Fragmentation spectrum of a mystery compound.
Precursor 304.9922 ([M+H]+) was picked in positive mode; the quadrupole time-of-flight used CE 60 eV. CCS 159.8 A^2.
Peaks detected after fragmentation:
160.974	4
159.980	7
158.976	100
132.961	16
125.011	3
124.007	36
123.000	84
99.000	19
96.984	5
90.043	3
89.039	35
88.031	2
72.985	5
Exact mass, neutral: 303.9840. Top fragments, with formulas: 158.976 C7H5Cl2+, 124.007 C7H5Cl+, 123.000 C7H4Cl+. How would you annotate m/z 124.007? C7H5Cl+. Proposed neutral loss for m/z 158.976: C4H6N2O2S. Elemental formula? C11H10Cl2N2O2S. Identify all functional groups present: benzene ring; imidazole; aryl chloride. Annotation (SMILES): c1(Cl)c(Cl)cccc1Cn1ccnc1S(C)(=O)=O.
